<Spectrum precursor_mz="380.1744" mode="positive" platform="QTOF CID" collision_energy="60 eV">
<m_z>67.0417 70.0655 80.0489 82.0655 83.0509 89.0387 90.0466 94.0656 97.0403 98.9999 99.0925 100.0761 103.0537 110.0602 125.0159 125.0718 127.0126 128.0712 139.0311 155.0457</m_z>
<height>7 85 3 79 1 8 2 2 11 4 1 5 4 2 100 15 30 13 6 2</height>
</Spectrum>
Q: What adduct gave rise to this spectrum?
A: [M+H]+
Q: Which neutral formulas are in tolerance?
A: C11H26N9O2PS (+0.9 ppm), C19H26ClN3O3 (+2.3 ppm), C15H30ClF3NO2P (+4.3 ppm), C17H25ClF3N3O (+8.7 ppm), C14H22N9O2P (+9.8 ppm); 78 CHNOPSFCl formulas within 10 ppm
Q: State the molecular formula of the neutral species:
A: C19H26ClN3O3
Q: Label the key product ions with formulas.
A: 125.0159 C7H6Cl+; 82.0655 C5H8N+; 70.0655 C4H8N+
Q: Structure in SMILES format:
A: CC(C)C(CNC(=O)N1CCC2(CC1)NC(=O)CO2)c1ccc(Cl)cc1
